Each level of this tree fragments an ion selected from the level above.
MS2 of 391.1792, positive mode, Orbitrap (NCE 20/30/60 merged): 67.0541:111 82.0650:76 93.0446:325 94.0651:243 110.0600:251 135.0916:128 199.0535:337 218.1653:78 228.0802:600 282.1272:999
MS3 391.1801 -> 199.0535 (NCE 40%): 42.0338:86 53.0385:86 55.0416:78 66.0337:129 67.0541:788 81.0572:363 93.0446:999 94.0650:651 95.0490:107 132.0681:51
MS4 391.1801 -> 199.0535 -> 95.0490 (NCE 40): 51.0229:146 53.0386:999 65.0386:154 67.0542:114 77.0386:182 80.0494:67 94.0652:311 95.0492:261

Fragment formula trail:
C19H27N4O3S+ -(C11H16N2O)-> C8H11N2O2S+
Q: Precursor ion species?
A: [M+H]+
Q: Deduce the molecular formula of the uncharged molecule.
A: C19H26N4O3S
Q: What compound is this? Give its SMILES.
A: Cc1cccnc1OC1CCN(S(=O)(=O)c2c3c(nn2C)CCCC3)CC1
